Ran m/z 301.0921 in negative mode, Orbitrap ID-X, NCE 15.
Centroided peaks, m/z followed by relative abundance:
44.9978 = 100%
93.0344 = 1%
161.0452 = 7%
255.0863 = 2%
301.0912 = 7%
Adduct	[M+HCOO]-
Formula	C12H16O6
Class	Carbohydrates and carbohydrate conjugates
Smiles	OC1C(CO)OC(Oc2ccccc2)C(O)C1O
Name	Phenyl beta-D-glucopyranoside
Main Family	Orchidaceae
